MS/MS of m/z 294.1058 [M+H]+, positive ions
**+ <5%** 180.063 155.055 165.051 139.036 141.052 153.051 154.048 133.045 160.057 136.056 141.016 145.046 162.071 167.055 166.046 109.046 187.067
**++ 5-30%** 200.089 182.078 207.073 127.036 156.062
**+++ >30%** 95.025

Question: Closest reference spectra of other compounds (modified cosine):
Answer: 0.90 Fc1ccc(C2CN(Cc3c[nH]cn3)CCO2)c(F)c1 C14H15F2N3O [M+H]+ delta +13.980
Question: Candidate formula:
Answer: C14H13F2N3O2
Question: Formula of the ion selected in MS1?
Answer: C14H14F2N3O2+
Question: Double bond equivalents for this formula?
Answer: 9
Question: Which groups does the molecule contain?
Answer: amide; benzene ring; morpholine; pyrazole; aryl fluoride
Question: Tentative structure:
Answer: O=C(c1cn[nH]c1)N1CCOC(c2ccc(F)c(F)c2)C1
Question: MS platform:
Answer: Bruker timsTOF Pro 2
Question: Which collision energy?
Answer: 40 eV
